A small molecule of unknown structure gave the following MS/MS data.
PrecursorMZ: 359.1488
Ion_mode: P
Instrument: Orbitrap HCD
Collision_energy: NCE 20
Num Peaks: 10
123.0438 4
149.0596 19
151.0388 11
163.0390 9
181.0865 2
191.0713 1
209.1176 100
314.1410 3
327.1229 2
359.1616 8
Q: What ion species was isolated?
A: [M+H-H2O]+
Q: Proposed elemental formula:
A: C20H24O7
Q: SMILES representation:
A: COc1cc(C(=O)O)ccc1OC(C)Cc1cc(OC)c(OC)c(OC)c1
